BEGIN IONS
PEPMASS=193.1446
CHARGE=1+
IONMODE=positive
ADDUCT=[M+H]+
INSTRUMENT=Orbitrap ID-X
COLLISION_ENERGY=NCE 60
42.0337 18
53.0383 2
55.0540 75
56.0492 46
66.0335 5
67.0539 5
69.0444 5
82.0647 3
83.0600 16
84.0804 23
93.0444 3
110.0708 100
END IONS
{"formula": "C10H16N4", "smiles": "Cc1cc(NC2CCNCC2)ncn1"}
